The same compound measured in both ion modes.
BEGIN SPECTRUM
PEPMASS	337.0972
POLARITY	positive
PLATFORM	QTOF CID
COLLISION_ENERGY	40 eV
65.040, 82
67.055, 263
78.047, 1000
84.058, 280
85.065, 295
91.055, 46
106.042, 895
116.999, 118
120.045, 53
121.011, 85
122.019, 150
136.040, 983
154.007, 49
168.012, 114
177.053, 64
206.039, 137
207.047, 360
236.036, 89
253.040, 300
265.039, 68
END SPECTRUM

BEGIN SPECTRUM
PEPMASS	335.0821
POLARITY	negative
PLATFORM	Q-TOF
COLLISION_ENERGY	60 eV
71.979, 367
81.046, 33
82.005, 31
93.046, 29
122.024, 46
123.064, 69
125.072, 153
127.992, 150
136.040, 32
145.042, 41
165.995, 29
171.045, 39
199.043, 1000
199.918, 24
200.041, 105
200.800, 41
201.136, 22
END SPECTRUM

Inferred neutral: 336.0899 from 337.0972 as [M+H]+, 336.0894 from 335.0821 as [M-H]-
formula: C14H16N4O4S
fragments: from the [M-H]- precursor, 136.040 C7H6NO2-, 127.992 C3H2N3OS-, 122.024 C6H4NO2-, 82.005 C2N3O-
smiles: S(Cc1ccc([N+](=O)[O-])cc1)c1n[nH]c(=O)n1CC1CCCO1
name: 3-{[(4-nitrophenyl)methyl]sulfanyl}-4-[(oxolan-2-yl)methyl]-4,5-dihydro-1H-1,2,4-triazol-5-one
